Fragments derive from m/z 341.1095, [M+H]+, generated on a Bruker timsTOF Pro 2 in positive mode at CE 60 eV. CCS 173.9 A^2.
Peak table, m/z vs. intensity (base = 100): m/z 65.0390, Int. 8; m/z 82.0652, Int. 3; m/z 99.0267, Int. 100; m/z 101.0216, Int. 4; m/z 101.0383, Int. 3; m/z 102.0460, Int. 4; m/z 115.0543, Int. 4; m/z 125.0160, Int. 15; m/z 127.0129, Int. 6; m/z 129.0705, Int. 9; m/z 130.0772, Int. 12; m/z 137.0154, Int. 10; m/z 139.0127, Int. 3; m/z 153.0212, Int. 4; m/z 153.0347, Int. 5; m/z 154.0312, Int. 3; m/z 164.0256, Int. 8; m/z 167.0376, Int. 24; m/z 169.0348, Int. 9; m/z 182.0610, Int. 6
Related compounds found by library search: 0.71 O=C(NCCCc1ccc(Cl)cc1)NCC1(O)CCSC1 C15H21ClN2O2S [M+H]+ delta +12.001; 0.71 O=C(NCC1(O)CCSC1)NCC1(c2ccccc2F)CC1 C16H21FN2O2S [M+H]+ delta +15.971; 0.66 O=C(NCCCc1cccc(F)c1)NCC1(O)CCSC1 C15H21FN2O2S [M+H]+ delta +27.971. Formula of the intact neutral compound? C16H21ClN2O2S. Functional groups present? alcohol, urea, thioether, benzene ring, aryl chloride. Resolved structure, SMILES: O=C(NCC1(O)CCSC1)NCC1(c2ccc(Cl)cc2)CC1.
